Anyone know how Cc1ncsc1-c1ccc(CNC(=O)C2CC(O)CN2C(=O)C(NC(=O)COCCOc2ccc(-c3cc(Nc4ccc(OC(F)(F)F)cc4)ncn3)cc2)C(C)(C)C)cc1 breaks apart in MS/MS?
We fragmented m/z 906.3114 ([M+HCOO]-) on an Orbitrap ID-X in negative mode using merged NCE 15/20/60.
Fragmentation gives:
84.9902 : 127
117.0341 : 72
252.0378 : 65
260.0817 : 68
277.0844 : 93
304.0578 : 177
346.0791 : 999
860.3035 : 202
